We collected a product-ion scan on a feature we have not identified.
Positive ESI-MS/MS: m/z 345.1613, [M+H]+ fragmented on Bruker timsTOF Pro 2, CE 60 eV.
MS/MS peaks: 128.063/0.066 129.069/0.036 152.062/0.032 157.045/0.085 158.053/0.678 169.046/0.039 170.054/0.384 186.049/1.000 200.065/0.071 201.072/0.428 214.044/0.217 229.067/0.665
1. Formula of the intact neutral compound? C19H21FN2O3
2. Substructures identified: amide, methoxy, benzene ring, aryl fluoride
3. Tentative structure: COc1ccc(-c2ccc(C(=O)NCC(C)(C)C(N)=O)c(F)c2)cc1
